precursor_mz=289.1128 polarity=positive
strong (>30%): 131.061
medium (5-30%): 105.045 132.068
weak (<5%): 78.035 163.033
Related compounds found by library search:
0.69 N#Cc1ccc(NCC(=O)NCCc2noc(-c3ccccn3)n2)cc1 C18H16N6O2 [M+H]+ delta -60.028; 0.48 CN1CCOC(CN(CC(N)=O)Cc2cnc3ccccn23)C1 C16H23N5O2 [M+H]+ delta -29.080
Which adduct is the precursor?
[M+H]+
Neutral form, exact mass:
288.1045
What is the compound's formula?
C14H16N4OS
Neutral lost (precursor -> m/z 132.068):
C6H9N2OS
Identify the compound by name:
2-tert-butyl-5-[({imidazo[1,2-a]pyridin-2-yl}methyl)sulfanyl]-1,3,4-oxadiazole
2D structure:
CC(C)(C)c1nnc(SCc2cn3ccccc3n2)o1
Instrument:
Bruker timsTOF Pro 2
Energy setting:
40 eV
CCS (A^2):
169.6
